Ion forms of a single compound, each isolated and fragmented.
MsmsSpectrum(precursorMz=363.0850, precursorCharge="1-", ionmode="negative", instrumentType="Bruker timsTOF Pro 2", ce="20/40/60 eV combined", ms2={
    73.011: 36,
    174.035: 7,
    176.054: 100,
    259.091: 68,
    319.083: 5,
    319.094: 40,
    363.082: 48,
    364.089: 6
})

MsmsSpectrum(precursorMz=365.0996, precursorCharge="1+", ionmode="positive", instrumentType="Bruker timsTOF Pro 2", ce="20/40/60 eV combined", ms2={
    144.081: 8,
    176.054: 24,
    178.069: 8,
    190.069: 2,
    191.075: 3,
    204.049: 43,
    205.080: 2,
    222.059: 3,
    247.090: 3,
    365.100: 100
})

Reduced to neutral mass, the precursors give 364.0923 from 363.0850 as [M-H]-; 364.0923 from 365.0996 as [M+H]+.
{"formula": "C17H20N2O3S2", "fragments": "from the [M+H]+ precursor, 247.090 C13H15N2OS+, 204.049 C11H10NOS+, 178.069 C10H12NS+, 176.054 C10H10NS+", "smiles": "c1(C)c(C(=O)N2CCSCC2CC(=O)O)sc2nc(C)cc(C)c12"}
